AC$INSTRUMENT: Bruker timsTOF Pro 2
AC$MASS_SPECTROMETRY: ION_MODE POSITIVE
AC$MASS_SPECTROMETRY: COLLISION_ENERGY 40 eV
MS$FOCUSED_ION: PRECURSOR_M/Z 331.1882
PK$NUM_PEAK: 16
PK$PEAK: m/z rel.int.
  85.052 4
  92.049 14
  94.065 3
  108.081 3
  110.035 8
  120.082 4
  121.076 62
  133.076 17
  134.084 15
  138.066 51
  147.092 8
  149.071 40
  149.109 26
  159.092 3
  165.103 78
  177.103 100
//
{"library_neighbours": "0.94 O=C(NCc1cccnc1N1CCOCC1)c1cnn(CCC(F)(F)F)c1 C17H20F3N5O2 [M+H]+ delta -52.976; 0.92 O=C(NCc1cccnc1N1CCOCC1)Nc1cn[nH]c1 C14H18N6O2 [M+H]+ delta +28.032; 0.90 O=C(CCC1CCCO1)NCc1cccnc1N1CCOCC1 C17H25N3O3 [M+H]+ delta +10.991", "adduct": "[M+H]+", "formula": "C16H22N6O2", "precursor_ion": "C16H23N6O2+", "smiles": "CCn1cc(NC(=O)NCc2cccnc2N2CCOCC2)cn1"}
